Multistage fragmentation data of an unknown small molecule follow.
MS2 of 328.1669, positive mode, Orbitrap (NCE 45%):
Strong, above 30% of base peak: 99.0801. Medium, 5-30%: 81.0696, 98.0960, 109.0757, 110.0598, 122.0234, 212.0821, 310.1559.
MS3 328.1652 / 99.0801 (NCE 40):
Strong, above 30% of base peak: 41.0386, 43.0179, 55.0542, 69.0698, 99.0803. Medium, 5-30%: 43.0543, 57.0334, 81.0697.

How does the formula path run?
C18H22N3O3+, minus C12H11N3O2 gives C6H11O+
Ion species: [M+H]+
Which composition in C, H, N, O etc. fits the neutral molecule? C18H21N3O3
Which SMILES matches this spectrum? C1CN(CCn2cc(C(=O)Nc3ccccc3)ccc2=O)CCO1
What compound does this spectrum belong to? 1-[2-(MORPHOLIN-4-YL)ETHYL]-6-OXO-N-PHENYL-1,6-DIHYDROPYRIDINE-3-CARBOXAMIDE
